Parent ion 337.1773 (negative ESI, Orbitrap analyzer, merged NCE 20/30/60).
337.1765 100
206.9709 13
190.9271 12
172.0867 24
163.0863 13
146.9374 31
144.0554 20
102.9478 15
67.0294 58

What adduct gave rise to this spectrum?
[M-H]-
Proposed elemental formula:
C18H22N6O
Candidate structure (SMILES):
Cc1nn(C)c(C)c1CCC(=O)NCc1ccc(-n2ccnc2)nc1
